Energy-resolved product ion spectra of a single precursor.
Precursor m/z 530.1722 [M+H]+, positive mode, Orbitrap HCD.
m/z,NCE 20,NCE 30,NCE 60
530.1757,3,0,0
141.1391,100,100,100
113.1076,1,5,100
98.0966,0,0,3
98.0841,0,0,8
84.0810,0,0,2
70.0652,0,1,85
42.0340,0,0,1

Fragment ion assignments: 141.1391 C8H17N2+, 113.1076 C6H13N2+, 70.0652 C4H8N+. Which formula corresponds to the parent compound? C26H29Cl2N5O3. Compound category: Aminoquinolines and derivatives. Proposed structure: C(#N)c1cnc2cc(OCCCN3CCN(C)CC3)c(OC)cc2c1Nc1cc(OC)c(Cl)cc1Cl. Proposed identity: Bosutinib.
